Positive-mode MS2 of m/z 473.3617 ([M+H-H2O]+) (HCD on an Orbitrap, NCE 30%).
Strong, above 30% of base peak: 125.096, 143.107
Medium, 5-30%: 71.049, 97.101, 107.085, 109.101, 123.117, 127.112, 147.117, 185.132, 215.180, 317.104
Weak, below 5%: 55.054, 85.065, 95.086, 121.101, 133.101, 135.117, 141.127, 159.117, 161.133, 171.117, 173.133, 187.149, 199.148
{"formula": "C30H50O5", "name": "Cycloastragenol", "smiles": "C1(C)(C)C(O)CCC23CC24CCC2(C)C(C5(C)CCC(C(C)(C)O)O5)C(O)CC2(C)C4CC(O)C13"}
